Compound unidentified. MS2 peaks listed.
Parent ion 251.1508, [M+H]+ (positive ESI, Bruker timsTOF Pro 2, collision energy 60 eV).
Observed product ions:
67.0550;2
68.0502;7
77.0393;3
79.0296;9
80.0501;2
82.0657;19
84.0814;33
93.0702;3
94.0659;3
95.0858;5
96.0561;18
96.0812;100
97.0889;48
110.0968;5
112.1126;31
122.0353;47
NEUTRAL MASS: 250.1430
PRECURSOR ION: C12H19N4O2+
FRAGMENTS: 122.0353 C5H4N3O+, 112.1126 C7H14N+, 97.0889 C6H11N+, 96.0812 C6H10N+, 96.0561 C4H6N3+, 84.0814 C5H10N+, 82.0657 C5H8N+, 79.0296 C4H3N2+
FORMULA: C12H18N4O2
RDBE: 6
GROUPS: alcohol; urea; pyrrolidine
SMILES: CC(C)(O)C1CCCN1C(=O)Nc1cccnn1
